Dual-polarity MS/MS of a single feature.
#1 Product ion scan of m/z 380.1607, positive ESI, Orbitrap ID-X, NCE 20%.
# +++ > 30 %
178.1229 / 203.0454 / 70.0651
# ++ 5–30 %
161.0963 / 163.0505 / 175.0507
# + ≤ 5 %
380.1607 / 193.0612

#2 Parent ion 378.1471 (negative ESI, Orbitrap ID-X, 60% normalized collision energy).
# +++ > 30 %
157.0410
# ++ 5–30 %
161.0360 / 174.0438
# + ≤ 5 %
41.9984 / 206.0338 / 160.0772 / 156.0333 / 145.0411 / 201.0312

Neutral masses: 379.1534 from 380.1607 as [M+H]+; 379.1544 from 378.1471 as [M-H]-.
1. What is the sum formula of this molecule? C21H21N3O4
2. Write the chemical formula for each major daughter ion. from the [M-H]- precursor, 174.0438 C9H6N2O2-; 161.0360 C8H5N2O2-; 157.0410 C9H5N2O-; 41.9984 CNO-
3. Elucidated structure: c12ccccc1[nH]c(=O)n(CC(=O)N1CCCC1c1ccc(OC)cc1)c2=O
